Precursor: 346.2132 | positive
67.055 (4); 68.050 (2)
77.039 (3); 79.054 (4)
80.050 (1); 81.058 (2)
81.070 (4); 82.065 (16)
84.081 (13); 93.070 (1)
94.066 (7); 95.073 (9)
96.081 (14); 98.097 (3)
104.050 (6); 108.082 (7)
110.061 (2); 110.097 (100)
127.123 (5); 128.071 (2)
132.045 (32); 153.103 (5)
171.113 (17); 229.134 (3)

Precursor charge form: [M+H]+
Which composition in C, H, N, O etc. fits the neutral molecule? C19H27N3O3
Propose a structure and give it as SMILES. C(=O)(NCC1CCN(Cc2nc3ccccc3o2)CC1)OC(C)(C)C
Which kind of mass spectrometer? Bruker timsTOF Pro 2
Which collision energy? 60 eV
CCS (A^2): 184.6
